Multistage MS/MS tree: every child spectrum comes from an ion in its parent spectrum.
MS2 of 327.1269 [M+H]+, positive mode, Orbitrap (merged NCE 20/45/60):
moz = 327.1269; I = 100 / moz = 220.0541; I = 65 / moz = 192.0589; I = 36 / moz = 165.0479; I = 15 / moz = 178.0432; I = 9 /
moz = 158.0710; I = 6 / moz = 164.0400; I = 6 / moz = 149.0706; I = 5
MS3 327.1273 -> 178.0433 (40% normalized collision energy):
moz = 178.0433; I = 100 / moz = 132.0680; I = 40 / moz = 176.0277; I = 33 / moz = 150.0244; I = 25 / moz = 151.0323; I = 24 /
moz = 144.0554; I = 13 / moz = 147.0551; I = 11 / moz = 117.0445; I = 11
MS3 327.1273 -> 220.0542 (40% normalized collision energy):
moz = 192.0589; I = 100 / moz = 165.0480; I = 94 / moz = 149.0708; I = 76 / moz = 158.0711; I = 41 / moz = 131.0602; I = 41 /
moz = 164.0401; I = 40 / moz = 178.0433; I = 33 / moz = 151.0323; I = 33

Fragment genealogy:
C17H19N4OS+ -(C9H11NO)-> C8H8N3S+
C17H19N4OS+ -(C7H9N)-> C10H10N3OS+
{"formula": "C17H18N4OS", "smiles": "CN(C)c1ccnc2sc(C(=O)NCc3ccccc3)c(N)c12"}
